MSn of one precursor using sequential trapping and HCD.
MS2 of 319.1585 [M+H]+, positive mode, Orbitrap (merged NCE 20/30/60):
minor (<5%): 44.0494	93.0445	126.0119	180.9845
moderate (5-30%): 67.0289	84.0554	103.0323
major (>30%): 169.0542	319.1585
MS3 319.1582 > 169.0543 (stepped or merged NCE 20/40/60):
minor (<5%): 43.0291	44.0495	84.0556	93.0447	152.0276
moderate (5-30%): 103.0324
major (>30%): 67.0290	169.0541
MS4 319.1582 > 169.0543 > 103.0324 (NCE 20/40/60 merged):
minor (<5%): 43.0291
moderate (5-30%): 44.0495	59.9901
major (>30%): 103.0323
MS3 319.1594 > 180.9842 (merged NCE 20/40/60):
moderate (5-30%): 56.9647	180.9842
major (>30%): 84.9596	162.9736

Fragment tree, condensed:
C16H23N4OS+ -(C10H14O)-> C6H9N4S+
FORMULA	C16H22N4OS
SMILES	Cc1ccc(C(C)C)c(OCCSc2nc(N)cc(N)n2)c1
